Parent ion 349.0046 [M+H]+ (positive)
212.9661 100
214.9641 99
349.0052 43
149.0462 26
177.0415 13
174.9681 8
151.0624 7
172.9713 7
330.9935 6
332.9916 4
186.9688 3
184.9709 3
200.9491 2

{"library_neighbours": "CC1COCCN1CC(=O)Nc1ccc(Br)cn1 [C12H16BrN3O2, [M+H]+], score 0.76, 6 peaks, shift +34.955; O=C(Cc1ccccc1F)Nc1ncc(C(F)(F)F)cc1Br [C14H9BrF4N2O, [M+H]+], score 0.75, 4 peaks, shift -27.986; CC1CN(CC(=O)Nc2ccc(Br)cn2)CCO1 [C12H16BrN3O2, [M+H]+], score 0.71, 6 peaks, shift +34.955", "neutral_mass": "347.9970", "formula": "C12H9BrN6O2", "fragments": "212.9661 C7H6BrN2O+, 177.0415 C7H5N4O2+, 149.0462 C6H5N4O+", "smiles": "O=C(Cn1[nH]cc2c(=O)ncnc1-2)Nc1ccc(Br)cn1", "instrument": "Bruker timsTOF Pro 2", "collision_energy": "20 eV", "ccs": "172.4"}
